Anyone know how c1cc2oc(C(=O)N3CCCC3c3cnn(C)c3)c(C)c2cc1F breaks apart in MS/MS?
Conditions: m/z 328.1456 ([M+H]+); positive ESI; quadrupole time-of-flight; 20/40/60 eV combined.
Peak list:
95.062 2, 101.039 9 C8H5+, 121.046 11 C8H6F+, 133.045 3 C9H6F+, 135.092 7, 149.040 3 C9H6FO+, 177.036 100 C10H6FO2+, 246.093 10 C14H13FNO2+, 328.146 57 C18H19FN3O2+
CCS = 184.6
